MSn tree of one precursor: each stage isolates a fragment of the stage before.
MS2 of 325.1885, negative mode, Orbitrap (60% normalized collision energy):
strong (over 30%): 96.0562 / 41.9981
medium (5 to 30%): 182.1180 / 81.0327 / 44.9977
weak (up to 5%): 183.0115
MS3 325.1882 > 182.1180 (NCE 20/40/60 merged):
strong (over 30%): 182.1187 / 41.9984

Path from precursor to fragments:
C15H25N4O4- -(C5H9N3O2)-> C10H16NO2-
ADDUCT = [M+HCOO]-
FORMULA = C14H24N4O2
SMILES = Cn1nccc1NC(=O)NC(C)(CO)C1CCCCC1
NAME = 1-(2-cyclohexyl-1-hydroxypropan-2-yl)-3-(1-methyl-1H-pyrazol-5-yl)urea
